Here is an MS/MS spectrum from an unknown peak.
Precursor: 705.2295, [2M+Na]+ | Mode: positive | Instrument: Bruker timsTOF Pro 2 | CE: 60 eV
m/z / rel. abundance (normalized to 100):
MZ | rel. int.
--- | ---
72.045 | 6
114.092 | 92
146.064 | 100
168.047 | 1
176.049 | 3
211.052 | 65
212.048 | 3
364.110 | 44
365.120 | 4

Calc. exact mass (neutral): 341.1198. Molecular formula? C18H19N3O2S. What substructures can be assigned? amide, thioether, benzene ring. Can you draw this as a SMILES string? CN(C)C(=O)CCCSc1nnc(-c2cccc3ccccc23)o1.
